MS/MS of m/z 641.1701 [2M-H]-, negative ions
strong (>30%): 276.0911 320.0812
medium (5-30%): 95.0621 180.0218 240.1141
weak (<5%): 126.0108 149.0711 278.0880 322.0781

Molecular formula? C15H16ClN3O3. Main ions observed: 320.0812 C15H15ClN3O3-; 276.0911 C14H15ClN3O-; 240.1141 C14H14N3O-; 180.0218 C9H7ClNO-; 149.0711 C8H9N2O-; 95.0621 C5H7N2-. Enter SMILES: Cc1cc(C)n(CCC(=O)Nc2cc(Cl)cc(C(=O)O)c2)n1. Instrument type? Bruker timsTOF Pro 2. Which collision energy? 40 eV. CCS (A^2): 252.3.
